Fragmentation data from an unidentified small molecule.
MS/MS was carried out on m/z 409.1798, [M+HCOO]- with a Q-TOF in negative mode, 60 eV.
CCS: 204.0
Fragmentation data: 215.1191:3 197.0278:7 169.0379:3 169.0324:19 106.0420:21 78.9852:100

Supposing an [M+HCOO]- ion, M works out to 409.1798 - 44.9982 = 364.1816 Da.
formula_candidates=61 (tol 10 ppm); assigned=C19H28N2O3S; error=-1.3 ppm; rdbe=7
The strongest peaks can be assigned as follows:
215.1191 C13H15N2O-, loss of C7H14O4S
197.0278 C9H9O3S-, loss of C11H20N2O2
169.0324 C8H9O2S-, loss of C12H20N2O3
78.9852 CH3O2S-, loss of C19H26N2O3
Structural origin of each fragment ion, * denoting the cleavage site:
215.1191 *c1cc(C(=O)NC2CCN(*)CC2)ccc1C
197.0278 *C(=O)c1ccc(C)c(S(C)(=O)=O)c1
169.0324 *c1ccc(C)c(S(C)(=O)=O)c1
78.9852 *S(C)(=O)=O
Annotated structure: N-(1-cyclopentylpiperidin-4-yl)-3-methanesulfonyl-4-methylbenzamide (C19H28N2O3S), Cc1ccc(C(=O)NC2CCN(C3CCCC3)CC2)cc1S(C)(=O)=O
